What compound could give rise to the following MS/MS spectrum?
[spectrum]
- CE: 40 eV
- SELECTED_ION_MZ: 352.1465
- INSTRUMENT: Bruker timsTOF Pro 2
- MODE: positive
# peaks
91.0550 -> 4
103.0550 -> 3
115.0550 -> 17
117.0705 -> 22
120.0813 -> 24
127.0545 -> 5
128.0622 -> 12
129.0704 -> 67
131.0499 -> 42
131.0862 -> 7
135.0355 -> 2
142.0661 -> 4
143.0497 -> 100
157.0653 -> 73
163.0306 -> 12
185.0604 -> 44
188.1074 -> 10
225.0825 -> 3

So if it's [M+H]+, the molecule itself is 352.1465 - 1.0073 = 351.1392 Da.
Of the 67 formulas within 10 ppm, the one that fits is C20H18FN3O2 (+2.6 ppm, RDBE 13).
Observed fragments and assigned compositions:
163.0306 C8H4FN2O+, loss of C12H15NO
157.0653 C11H9O+, loss of C9H10FN3O
143.0497 C10H7O+, loss of C10H12FN3O
129.0704 C10H9+, loss of C10H10FN3O2
120.0813 C8H10N+, loss of C12H9FN2O2
Confirmed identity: 5-[3-(4-fluorophenyl)-1,2,4-oxadiazol-5-yl]-1-methyl-6-phenylpiperidin-2-one, C20H18FN3O2, CN1C(=O)CCC(c2nc(-c3ccc(F)cc3)no2)C1c1ccccc1
Exact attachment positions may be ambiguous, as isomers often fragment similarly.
